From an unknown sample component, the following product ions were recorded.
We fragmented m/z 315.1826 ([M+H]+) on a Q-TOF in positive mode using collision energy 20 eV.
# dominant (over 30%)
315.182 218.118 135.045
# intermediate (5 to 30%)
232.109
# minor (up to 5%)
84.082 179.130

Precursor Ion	C17H23N4O2+
Formula	C17H22N4O2
Rdbe	9
Groups	tertiary amine; benzene ring; pyrrolidine
Smiles	Cc1nc(C)n(CC2CCCN2Cc2cccc3c2OCO3)n1
